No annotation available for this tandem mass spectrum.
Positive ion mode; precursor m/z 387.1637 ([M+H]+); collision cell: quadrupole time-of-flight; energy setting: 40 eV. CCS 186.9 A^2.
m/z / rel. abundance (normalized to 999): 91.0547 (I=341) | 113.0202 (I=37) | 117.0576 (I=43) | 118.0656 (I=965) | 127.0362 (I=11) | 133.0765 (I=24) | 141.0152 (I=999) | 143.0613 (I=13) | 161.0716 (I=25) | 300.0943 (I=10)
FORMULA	C20H20F2N4O2
SMILES	c1c(F)ccc(-c2nc(CNc3ccccc3CN3CCOCC3)no2)c1F
